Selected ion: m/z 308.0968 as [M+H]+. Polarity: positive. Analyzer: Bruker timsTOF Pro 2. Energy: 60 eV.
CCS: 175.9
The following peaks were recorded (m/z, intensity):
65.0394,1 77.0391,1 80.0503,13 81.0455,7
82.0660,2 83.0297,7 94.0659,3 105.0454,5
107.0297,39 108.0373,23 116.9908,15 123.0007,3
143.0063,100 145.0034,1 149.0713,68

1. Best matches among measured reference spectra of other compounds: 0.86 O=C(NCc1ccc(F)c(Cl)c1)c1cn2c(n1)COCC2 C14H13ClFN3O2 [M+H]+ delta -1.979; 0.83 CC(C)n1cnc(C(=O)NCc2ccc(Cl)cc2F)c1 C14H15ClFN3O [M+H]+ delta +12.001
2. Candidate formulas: C17H19Cl2N (+0.2 ppm), C15H15ClFN3O (+2.5 ppm), C8H17F3N3O4P (-4.4 ppm), C13H11F2N5O2 (+4.7 ppm); 47 CHNOPSFCl formulas within 10 ppm
3. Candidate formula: C15H15ClFN3O
4. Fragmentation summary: 149.0713 C8H9N2O+, 143.0063 C7H5ClF+, 108.0373 C7H5F+, 107.0297 C7H4F+
5. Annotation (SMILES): Cn1nc(C(=O)NCc2ccc(F)c(Cl)c2)cc1C1CC1
